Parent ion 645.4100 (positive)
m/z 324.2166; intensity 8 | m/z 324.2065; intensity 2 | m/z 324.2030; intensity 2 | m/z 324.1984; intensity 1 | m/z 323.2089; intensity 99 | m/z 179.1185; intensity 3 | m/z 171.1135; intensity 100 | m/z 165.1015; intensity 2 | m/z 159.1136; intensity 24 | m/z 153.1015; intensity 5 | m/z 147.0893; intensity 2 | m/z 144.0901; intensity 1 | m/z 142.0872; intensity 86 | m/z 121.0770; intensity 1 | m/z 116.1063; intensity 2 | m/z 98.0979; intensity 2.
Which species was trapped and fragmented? [2M+H]+. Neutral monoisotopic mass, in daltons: 322.2005. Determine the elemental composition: C16H26N4O3. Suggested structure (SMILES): [nH]1cc(C2OCCCC2CNC(=O)N2CCCC2C(C)O)cn1. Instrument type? Bruker timsTOF Pro 2. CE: 40 eV. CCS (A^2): 259.7.
